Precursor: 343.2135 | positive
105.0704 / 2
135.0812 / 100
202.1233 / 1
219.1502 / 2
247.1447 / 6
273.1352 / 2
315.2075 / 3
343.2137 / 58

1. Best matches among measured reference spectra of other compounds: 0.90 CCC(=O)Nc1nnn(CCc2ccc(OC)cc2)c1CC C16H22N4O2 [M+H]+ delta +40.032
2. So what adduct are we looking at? [M+H]+
3. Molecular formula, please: C19H26N4O2
4. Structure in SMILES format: CCc1c(NC(=O)C(C)C2CC2)nnn1CCc1ccc(OC)cc1
5. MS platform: Bruker timsTOF Pro 2
6. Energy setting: 20 eV
7. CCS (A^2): 182.8
